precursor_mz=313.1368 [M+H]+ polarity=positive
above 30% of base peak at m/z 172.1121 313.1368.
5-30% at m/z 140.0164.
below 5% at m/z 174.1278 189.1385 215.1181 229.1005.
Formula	C18H20N2OS
Fragments	174.1278 C12H16N+, 172.1121 C12H14N+, 140.0164 C6H6NOS+
Smiles	CC(=NNC(=O)Cc1cccs1)c1ccc2c(c1)CCCC2
Instrument	Orbitrap ID-X
Collision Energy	20% (normalized)
